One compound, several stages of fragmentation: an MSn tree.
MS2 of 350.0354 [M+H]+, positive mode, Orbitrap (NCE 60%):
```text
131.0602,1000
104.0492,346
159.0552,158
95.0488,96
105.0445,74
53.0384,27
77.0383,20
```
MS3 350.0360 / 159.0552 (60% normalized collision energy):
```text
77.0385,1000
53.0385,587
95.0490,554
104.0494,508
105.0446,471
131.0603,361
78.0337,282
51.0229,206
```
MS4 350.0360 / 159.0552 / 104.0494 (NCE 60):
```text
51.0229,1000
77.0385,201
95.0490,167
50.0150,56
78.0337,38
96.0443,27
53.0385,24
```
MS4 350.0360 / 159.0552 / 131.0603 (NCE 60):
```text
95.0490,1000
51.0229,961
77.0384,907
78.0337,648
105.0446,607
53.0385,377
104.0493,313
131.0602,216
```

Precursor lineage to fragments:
C15H13ClN3O3S+, minus C6H6ClNO2S gives C9H7N2O+, minus C2HNO gives C7H6N+
C15H13ClN3O3S+, minus C6H6ClNO2S gives C9H7N2O+, minus CO gives C8H7N2+
What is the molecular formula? C15H12ClN3O3S
Annotation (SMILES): O=S(=O)(NCc1nccnc1-c1ccco1)c1ccccc1Cl
